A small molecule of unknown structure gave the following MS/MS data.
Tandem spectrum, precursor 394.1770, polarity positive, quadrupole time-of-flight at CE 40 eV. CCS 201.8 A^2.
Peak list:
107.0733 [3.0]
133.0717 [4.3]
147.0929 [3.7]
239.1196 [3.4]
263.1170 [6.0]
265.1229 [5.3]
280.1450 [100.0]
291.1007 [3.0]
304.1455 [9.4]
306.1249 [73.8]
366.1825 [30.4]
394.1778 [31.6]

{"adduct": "[M+H]+", "neutral_mass": "393.1689", "fragments": "366.1825 C21H24N3O3+; 306.1249 C18H16N3O2+; 280.1450 C17H18N3O+", "neutral_losses": "CO (carbon monoxide) to 366.1825; C4H8O2 (C4H8O2) to 306.1249", "formula": "C22H23N3O4", "rdbe": "13", "groups": "amide, methoxy, benzene ring, pyrazole", "smiles": "COc1ccc(-c2cc(NC(=O)C3COCCO3)n(-c3cccc(C)c3)n2)cc1"}
